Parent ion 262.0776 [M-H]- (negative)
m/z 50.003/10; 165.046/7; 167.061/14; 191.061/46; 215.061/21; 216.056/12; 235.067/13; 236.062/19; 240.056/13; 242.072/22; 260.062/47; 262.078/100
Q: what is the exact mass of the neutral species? 263.0859
Formula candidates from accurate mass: C7H16ClF2N3O3 (+0.2 ppm), C11H13N5OS (+3.0 ppm), C9H18N3O2PS (-3.3 ppm), C16H10FN3 (-3.8 ppm), C10H18ClN3OS (-3.9 ppm); 11 CHNOPSFCl formulas within 5 ppm
What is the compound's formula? C16H10FN3
Precursor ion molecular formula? C16H9FN3-
Fragmentation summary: 242.072 C16H8N3-, 167.061 C11H7N2-, 165.046 C11H5N2-
Chemical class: Indoles and derivatives / Pyridoindoles
Q: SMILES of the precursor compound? Fc1ccc(-c2ccc3c(c2)[nH]c2ccncc23)cn1
Instrument: Orbitrap ID-X
Collision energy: NCE 75
